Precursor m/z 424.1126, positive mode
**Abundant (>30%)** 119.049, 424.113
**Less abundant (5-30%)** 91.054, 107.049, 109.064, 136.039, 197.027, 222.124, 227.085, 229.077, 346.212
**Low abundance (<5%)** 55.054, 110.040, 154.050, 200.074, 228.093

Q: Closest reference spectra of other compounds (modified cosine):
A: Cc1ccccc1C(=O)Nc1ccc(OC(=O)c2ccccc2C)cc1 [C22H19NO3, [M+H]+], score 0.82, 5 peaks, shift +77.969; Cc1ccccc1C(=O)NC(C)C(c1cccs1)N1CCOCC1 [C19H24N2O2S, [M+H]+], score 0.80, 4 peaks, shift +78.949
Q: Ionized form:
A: [M+H]+
Q: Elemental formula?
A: C22H18FN3O3S
Q: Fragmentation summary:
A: 197.027 C9H9O3S+, 119.049 C8H7O+, 91.054 C7H7+
Q: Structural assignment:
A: Cc1ccc(S(C)(=O)=O)cc1C(=O)Nc1ccc(-c2nc3c(F)cccc3[nH]2)cc1
Q: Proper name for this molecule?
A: N-[4-(4-fluoro-1H-1,3-benzodiazol-2-yl)phenyl]-5-methanesulfonyl-2-methylbenzamide
Q: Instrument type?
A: Orbitrap ID-X
Q: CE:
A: merged NCE 20/60
